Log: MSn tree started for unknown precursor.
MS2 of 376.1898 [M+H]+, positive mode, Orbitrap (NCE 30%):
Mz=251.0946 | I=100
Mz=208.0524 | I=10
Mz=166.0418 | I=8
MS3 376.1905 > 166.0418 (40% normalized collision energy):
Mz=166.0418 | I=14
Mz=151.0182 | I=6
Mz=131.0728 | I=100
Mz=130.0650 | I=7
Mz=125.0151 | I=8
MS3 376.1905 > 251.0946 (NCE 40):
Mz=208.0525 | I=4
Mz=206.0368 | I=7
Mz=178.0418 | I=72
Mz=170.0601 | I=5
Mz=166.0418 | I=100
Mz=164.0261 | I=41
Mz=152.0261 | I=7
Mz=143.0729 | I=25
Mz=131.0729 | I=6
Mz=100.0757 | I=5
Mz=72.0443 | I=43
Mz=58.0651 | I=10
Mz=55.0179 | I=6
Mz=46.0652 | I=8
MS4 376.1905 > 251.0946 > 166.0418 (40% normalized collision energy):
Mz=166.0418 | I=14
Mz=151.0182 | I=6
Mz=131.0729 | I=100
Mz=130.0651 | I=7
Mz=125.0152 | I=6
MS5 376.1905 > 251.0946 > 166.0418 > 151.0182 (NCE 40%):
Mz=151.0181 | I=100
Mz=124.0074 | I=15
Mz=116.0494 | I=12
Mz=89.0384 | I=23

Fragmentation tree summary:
C19H27ClN5O+ -(C10H18N4O)-> C9H9ClN+
C19H27ClN5O+ -(C6H11N3)-> C13H16ClN2O+ -(C4H7NO)-> C9H9ClN+ -(CH3)-> C8H6ClN+
Q: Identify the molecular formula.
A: C19H26ClN5O
Q: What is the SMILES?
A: CC(C)Cn1ncnc1CN1CC(CC(=O)N(C)C)c2cc(Cl)ccc21
